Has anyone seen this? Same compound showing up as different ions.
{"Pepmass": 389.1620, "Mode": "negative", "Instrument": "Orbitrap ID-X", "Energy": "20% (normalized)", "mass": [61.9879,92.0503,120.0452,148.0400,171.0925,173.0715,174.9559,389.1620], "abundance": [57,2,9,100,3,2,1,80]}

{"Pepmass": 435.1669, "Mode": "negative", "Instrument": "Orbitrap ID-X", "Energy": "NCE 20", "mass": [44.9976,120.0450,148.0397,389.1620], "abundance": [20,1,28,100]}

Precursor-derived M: 390.1693 from 389.1620 as [M-H]-, 390.1687 from 435.1669 as [M+HCOO]-.
formula	C22H22N4O3
fragments	from the [M+HCOO]- precursor, 389.1620 C22H21N4O3-; 148.0397 C8H6NO2-
smiles	c1cccc2oc(=O)n(CC(=O)NCCn3nc(C)c(-c4ccccc4)c3C)c12
